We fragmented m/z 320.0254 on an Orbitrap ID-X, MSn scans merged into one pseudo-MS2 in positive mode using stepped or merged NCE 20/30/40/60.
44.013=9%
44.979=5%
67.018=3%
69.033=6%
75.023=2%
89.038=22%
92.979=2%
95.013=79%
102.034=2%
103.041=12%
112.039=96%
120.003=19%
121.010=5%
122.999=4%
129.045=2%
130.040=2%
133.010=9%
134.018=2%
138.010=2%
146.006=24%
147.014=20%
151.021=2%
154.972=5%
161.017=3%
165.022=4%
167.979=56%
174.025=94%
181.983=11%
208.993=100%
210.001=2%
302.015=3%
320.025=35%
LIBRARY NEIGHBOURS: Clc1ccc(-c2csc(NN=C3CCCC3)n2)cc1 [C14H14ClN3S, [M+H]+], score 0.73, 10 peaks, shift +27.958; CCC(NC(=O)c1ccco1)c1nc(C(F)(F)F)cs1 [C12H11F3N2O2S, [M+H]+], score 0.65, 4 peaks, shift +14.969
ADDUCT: [M+H]+
FORMULA: C14H10ClN3O2S
FRAGMENTS: 208.993 C9H6ClN2S+; 174.025 C9H6N2S+; 112.039 C5H6NO2+
GROUPS: amide; benzene ring; furan; thiazole; aryl chloride
SMILES: O=C(NNc1nc(-c2ccc(Cl)cc2)cs1)c1ccco1
